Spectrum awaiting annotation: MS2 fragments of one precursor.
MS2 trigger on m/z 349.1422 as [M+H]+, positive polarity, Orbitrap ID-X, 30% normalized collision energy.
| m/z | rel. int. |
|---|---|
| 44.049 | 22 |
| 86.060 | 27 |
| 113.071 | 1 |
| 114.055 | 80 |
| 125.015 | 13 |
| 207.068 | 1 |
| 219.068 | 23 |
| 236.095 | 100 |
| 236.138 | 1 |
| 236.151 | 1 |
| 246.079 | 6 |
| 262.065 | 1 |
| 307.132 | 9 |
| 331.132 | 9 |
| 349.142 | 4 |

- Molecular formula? C17H21ClN4O2
- Structure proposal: CC(=O)N(C)CC(=O)NCCc1cn(Cc2ccc(Cl)cc2)cn1
